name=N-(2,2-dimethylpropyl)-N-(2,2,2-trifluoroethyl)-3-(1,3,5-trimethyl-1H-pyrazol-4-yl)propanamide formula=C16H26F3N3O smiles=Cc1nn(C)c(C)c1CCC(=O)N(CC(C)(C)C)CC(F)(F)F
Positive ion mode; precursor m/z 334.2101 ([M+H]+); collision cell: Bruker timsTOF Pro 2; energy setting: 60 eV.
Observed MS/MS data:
Intense (above 30% of base peak): 123.0924 | Moderate (5-30%): 82.0657 [C5H8N+]; 137.1081
Ion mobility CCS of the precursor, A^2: 176.1
